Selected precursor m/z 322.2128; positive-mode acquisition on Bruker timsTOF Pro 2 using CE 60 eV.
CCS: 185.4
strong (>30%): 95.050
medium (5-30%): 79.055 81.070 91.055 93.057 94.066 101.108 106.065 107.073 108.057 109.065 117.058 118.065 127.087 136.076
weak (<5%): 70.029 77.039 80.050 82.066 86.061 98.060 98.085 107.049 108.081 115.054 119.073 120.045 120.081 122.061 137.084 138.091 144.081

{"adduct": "[M+H]+", "formula": "C17H27N3O3", "smiles": "Cc1ccc(C2CN(CCC(=O)N3CCN(C)CC3)CCO2)o1"}
